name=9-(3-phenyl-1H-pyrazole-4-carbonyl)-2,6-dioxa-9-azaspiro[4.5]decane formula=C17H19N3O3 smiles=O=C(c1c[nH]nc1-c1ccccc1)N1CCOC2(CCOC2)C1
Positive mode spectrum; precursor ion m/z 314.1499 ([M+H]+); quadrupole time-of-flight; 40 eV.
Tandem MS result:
83.0503 / 93, 116.0496 / 32, 144.0449 / 90, 144.1031 / 29, 171.0560 / 999
